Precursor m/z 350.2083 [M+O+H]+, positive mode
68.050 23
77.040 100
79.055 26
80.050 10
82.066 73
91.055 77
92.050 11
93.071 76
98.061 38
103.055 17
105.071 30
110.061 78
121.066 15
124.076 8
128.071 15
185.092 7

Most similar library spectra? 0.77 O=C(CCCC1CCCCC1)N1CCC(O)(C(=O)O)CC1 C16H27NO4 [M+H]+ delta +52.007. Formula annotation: C18H27N3O3. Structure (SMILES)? O=C(C1CCN(C2CCCCC2)C1)N1CC(c2cc(CO)on2)C1. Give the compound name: {3-[1-(1-cyclohexylpyrrolidine-3-carbonyl)azetidin-3-yl]-1,2-oxazol-5-yl}methanol. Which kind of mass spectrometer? Bruker timsTOF Pro 2. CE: 60 eV. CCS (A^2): 182.3.
